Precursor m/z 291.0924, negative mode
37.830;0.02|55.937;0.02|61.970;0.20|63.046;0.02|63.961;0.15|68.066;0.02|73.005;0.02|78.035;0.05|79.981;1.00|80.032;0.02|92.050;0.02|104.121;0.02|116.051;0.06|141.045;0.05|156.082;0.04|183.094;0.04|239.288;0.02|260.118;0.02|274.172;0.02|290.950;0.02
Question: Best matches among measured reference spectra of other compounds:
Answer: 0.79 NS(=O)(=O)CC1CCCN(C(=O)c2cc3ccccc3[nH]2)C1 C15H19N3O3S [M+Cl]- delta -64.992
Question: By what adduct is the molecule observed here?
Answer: [M-H]-
Question: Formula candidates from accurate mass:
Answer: C13H16N4O2S (+1.0 ppm), C8H19F2N2O5P (-1.0 ppm), C10H20ClF3N2S (+3.1 ppm), C20H17Cl (-7.5 ppm); 39 CHNOPSFCl formulas within 10 ppm
Question: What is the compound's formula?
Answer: C13H16N4O2S
Question: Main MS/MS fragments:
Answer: 183.094 C12H11N2-; 79.981 H2NO2S-; 63.961 O2S-; 61.970 NOS-
Question: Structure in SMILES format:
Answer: NS(=O)(=O)NCc1nn(-c2ccccc2)c2c1CCC2
Question: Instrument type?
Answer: Bruker timsTOF Pro 2
Question: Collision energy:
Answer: 60 eV
Question: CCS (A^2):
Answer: 174.3
